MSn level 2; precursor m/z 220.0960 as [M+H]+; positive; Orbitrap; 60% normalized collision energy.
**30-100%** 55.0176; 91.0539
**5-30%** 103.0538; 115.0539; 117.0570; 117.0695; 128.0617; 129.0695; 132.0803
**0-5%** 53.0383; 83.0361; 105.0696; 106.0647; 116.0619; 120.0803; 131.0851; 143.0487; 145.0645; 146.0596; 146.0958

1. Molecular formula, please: C12H13NO3
2. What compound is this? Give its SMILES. O=C1CCC(C(=O)O)(c2ccccc2)CN1
